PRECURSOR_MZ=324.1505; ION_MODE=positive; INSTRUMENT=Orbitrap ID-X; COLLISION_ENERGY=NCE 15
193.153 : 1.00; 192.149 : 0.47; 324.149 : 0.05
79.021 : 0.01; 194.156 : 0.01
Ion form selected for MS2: [M+Na]+
Which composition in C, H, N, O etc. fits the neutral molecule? C17H23N3S
Precursor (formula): C17H23N3NaS+
Structure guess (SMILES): Cc1nc(C)c(CN2CCN(Cc3ccccc3)CC2)s1
Can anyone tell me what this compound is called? 1-benzyl-4-[(2,4-dimethyl-1,3-thiazol-5-yl)methyl]piperazine
